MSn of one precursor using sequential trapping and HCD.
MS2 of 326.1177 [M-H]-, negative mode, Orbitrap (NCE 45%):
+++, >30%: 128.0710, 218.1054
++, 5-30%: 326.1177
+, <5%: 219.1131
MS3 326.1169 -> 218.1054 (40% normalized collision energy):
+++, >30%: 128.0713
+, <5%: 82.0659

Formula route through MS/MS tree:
C14H20N3O4S- -(C2H6NO2S)-> C12H14N2O2-
Q: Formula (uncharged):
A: C14H21N3O4S
Q: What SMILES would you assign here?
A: CN(C)S(=O)(=O)Nc1cccc(OC(=O)N2CCCCC2)c1
